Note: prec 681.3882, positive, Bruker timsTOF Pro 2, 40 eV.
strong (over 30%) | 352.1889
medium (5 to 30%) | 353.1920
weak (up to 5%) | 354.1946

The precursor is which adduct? [2M+Na]+. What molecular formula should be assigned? C20H27NO3.
